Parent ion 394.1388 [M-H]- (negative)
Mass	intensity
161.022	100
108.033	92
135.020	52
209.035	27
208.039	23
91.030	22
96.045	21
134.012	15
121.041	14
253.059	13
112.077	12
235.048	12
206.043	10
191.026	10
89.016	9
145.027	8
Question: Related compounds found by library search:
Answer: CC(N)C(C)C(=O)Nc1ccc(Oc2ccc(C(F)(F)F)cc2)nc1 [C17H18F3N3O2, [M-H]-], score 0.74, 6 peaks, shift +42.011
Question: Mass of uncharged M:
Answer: 395.1457
Question: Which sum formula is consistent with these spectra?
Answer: C19H20F3N3O3
Question: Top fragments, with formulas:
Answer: 209.035 C12H5N2O2-; 208.039 C11H5F3N-; 161.022 C7H4F3O-; 135.020 C6H3N2O2-; 134.012 C6H2N2O2-; 108.033 C5H4N2O-; 96.045 C5H6NO-; 91.030 C5H3N2-
Question: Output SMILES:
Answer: CN(CC1CC(O)C1)C(=O)Nc1ccc(Oc2ccc(C(F)(F)F)cc2)nc1
Question: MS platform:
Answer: Bruker timsTOF Pro 2
Question: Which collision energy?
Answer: 60 eV
Question: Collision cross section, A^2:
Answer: 198.3
